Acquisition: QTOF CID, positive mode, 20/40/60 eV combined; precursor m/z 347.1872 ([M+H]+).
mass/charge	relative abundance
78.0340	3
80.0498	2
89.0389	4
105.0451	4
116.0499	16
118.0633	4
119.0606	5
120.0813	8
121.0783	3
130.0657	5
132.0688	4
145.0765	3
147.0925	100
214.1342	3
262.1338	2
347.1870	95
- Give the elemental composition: C21H22N4O
- Annotated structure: c1cc(N2CCCC2)cc(C(=O)N(CC=C)Cc2cccc(C#N)c2)n1
